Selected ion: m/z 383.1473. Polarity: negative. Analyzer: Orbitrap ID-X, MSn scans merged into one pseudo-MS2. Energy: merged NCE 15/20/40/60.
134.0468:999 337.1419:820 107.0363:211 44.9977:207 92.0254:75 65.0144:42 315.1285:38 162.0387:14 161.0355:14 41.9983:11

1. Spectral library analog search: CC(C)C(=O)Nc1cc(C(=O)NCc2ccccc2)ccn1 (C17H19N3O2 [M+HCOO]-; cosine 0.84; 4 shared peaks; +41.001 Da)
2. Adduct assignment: [M+HCOO]-
3. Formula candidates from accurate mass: C17H18N6O2 (-0.1 ppm), C9H19F5N6O2 (+0.4 ppm), C12H21F3N6S (-2.8 ppm), C11H24Cl2N8 (-3.0 ppm), C16H22F4O3 (-4.2 ppm); 28 CHNOPSFCl formulas within 5 ppm
4. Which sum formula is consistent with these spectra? C17H18N6O2
5. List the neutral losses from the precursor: CH2O2 (formic acid from the adduct) to 337.1419
6. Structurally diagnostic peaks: 134.0468 = deprotonated adenine
7. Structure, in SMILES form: Nc1ncnc2c1ncn2CCC(=O)NC1COc2ccccc2C1
